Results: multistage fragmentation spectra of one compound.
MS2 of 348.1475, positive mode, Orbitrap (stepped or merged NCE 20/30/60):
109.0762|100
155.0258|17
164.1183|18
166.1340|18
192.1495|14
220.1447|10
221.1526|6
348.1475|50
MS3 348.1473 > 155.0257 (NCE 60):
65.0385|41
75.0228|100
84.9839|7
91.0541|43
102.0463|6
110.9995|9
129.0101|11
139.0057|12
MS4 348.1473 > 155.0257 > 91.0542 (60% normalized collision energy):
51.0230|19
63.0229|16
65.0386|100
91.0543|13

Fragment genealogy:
C18H23ClN3O2+ -(C10H15N3O)-> C8H8ClO+ -(CHClO)-> C7H7+
Question: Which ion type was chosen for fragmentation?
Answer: [M+H]+
Question: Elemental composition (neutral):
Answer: C18H22ClN3O2
Question: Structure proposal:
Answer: CC(Oc1ccccc1Cl)C(=O)N1CCC(c2ccnn2C)CC1
